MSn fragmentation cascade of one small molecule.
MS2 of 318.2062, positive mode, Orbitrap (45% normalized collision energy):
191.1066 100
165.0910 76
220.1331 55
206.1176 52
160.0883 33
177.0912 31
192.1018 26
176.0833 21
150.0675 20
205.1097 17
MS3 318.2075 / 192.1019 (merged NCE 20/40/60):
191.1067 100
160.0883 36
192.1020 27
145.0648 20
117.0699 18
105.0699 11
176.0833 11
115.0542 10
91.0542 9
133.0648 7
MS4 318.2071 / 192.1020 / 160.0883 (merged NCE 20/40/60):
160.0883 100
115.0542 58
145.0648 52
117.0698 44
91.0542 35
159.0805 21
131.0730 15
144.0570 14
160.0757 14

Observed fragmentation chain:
C19H28NO3+, minus C8H14O gives C11H14NO2+, minus H2NO gives C11H12O+
So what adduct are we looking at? [M+H]+. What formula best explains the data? C19H27NO3. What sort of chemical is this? Tetrahydroisoquinolines. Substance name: Tetrabenazine. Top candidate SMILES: COc1cc2c(cc1OC)CCN1CC(CC(C)C)C(=O)CC21.
